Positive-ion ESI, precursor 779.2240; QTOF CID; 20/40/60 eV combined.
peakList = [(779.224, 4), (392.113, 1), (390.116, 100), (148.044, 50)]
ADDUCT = [2M+H]+
FORMULA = C15H23N3O5S2
SMILES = S(=O)(=O)(c1cc(NC(=O)CN2CCS(=O)(=O)CC2)ccc1C)N(C)C
